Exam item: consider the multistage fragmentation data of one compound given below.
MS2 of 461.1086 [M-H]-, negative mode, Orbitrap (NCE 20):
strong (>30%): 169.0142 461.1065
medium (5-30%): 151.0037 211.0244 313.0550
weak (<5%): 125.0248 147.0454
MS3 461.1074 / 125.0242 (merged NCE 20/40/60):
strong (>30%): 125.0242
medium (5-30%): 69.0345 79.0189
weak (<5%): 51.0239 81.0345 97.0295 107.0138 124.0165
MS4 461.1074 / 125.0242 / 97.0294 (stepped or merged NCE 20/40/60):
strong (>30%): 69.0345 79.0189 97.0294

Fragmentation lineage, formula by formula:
C22H21O11-, minus C16H16O8 gives C6H5O3-, minus CO gives C5H5O2-
Neutral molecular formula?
C22H22O11
Classification:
Phenylpropanoids and polyketides > Tannins
Title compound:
1-O-Galloyl-6-O-cinnamoylglucose
Top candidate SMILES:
O=C(C=Cc1ccccc1)OCC1OC(OC(=O)c2cc(O)c(O)c(O)c2)C(O)C(O)C1O
